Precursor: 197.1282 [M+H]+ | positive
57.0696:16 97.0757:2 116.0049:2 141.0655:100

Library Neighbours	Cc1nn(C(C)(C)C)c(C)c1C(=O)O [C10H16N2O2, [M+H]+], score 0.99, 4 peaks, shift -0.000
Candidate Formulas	C10H16N2O2 (-1.3 ppm), C5H17ClN6 (+3.1 ppm)
Formula	C10H16N2O2
Fragments	141.0655 C6H9N2O2+, 57.0696 C4H9+
Neutral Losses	C4H8 (butene) to 141.0655
Diagnostic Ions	57.0696 = butyl cation
Smiles	CCc1c(C(=O)O)cnn1C(C)(C)C
Instrument	Orbitrap ID-X
Collision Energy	NCE 20%
